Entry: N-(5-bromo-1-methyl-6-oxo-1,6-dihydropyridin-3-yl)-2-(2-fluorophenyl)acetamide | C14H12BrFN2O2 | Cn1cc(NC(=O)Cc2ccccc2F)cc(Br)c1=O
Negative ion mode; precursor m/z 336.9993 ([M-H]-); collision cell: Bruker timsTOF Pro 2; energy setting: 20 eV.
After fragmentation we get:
BIG PEAKS [over 30%]:
316.993
MID-SIZE PEAKS [5 to 30%]:
336.998 109.046 78.919
SMALL PEAKS [up to 5%]:
237.070 226.947
